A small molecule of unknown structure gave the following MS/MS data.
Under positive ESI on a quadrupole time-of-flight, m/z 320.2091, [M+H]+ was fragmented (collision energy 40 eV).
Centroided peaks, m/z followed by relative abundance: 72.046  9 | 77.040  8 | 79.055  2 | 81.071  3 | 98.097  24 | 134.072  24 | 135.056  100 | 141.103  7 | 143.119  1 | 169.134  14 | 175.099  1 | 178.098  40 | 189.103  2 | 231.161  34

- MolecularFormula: C16H25N5O2
- Enter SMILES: CN(C)C(=O)N1CCN(C(=O)c2cc(C3CC3)[nH]n2)C(C)(C)C1
